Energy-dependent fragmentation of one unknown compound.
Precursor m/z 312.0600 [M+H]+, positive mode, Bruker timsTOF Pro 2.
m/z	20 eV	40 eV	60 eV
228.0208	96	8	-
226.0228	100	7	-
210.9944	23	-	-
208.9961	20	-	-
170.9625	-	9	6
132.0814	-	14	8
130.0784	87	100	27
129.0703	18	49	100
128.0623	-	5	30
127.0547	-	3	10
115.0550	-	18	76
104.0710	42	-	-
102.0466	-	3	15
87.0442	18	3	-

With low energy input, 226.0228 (C10H13BrN+) is the prominent product ion; with high energy input, 129.0703 (C10H9+) is.
Top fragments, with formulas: 226.0228 C10H13BrN+; 208.9961 C10H10Br+; 130.0784 C10H10+; 129.0703 C10H9+; 128.0623 C10H8+; 127.0547 C10H7+; 115.0550 C9H7+; 104.0710 C4H10NO2+. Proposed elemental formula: C14H18BrNO2. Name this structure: N-{[1-(2-bromophenyl)cyclopropyl]methyl}-3-methoxypropanamide. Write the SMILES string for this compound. COCCC(=O)NCC1(c2ccccc2Br)CC1.
